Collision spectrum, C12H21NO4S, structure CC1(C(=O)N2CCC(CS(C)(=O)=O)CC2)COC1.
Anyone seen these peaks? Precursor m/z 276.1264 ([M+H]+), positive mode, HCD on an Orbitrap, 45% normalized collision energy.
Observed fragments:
276.1270 (341, C12H22NO4S+), 196.1336 (132, C11H18NO2+), 180.1386 (253, C11H18NO+), 176.0743 (118, C7H14NO2S+), 167.1307 (130, C10H17NO+), 166.1229 (313, C10H16NO+), 126.0915 (296, C7H12NO+), 124.0758 (140, C7H10NO+), 98.0965 (397, C6H12N+), 97.0887 (138, C6H11N+), 96.0809 (466, C6H10N+), 95.0492 (268, C6H7O+), 82.0652 (999, C5H8N+), 81.0699 (996, C6H9+), 81.0005 (305, CH5O2S+), 79.0543 (259, C6H7+), 73.0648 (213, C4H9O+), 69.0335 (549, C4H5O+), 55.0543 (252, C4H7+), 41.0387 (173, C3H5+)
